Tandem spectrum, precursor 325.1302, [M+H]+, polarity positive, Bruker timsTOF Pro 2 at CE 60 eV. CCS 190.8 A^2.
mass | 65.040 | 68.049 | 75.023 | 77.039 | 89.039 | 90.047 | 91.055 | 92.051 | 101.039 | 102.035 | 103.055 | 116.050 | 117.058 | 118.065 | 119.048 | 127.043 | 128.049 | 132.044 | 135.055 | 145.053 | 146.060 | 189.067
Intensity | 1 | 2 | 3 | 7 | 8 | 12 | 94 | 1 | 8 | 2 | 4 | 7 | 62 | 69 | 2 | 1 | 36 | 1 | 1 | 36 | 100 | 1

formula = C17H16N4O3
smiles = O=C(NCc1ccc2c(c1)CNC2=O)c1cc(=O)[nH]c(C2CC2)n1
